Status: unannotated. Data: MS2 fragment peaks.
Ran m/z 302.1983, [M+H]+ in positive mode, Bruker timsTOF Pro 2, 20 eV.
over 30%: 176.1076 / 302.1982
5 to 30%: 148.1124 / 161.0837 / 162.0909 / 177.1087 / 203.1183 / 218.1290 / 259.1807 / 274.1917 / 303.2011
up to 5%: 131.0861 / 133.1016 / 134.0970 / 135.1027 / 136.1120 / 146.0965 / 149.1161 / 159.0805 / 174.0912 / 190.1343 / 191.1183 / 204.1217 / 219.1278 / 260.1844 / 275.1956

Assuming [M+H]+, subtracting the adduct gives 302.1983 - 1.0073 = 301.1910 Da for the neutral.
The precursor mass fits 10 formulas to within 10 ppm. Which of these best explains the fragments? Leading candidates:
C13H24FN5O2 -1.3 ppm, 22%
C8H25ClFN9 +1.6 ppm, 44%
C16H23N5O +2.5 ppm, 76%
Note: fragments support C16H23N5O best. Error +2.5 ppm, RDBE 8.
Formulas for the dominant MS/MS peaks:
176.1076 C11H14NO+, loss of C5H10N4
162.0909 C10H12NO+, loss of C6H12N4
148.1124 C10H14N+, loss of C6H10N4O
134.0970 C9H12N+, loss of C7H12N4O
Fragment-to-structure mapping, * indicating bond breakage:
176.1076 *CC(=O)Nc1c(C)cc(C)cc1C
162.0909 *C(=O)Nc1c(C)cc(C)cc1C
134.0970 *Nc1c(C)cc(C)cc1C
Result: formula C16H23N5O, SMILES Cc1cc(C)c(NC(=O)Cn2nnnc2C(C)(C)C)c(C)c1
